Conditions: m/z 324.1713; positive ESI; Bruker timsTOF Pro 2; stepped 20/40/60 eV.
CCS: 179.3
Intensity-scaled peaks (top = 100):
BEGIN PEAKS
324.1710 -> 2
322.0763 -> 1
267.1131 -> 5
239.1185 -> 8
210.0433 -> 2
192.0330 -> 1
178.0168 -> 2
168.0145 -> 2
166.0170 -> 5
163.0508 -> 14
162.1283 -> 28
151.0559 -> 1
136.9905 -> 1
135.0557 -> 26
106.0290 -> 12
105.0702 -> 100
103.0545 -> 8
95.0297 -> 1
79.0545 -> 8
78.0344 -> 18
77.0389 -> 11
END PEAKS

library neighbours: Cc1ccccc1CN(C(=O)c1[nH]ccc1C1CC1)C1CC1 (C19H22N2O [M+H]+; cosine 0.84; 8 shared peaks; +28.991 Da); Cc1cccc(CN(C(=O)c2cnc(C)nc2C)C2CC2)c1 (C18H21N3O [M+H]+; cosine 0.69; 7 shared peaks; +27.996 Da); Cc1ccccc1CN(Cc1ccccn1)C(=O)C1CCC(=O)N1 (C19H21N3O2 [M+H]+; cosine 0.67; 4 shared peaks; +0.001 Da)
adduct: [M+H]+
formula: C19H21N3O2
smiles: Cc1cccc(CN(C(=O)CNC(=O)c2ccccn2)C2CC2)c1
